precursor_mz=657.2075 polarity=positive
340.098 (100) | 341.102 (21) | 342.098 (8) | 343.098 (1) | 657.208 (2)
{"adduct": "[2M+Na]+", "formula": "C17H19NO3S", "fragments": "340.098 C17H19NNaO3S+", "instrument": "Bruker timsTOF Pro 2", "collision_energy": "20 eV", "ccs": "249.5"}
